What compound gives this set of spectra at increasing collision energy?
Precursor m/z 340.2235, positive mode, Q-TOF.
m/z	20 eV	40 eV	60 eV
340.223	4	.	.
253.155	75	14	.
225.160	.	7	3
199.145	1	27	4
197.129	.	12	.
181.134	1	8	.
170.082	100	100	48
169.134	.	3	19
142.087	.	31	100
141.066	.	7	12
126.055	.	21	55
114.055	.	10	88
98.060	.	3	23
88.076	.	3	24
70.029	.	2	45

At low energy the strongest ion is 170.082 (C8H12NO3+), but at high energy 142.087 (C7H12NO2+) outgrows it.
Ionization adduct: [M+H]+. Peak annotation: 253.155 C13H21N2O3+; 199.145 C10H19N2O2+; 197.129 C10H17N2O2+; 170.082 C8H12NO3+; 169.134 C9H17N2O+; 142.087 C7H12NO2+; 141.066 C6H9N2O2+; 126.055 C6H8NO2+. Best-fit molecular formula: C17H29N3O4. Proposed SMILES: CC(C)CN1CCN(C(=O)CCC(=O)N2CCOCC2)C(C)C1=O.
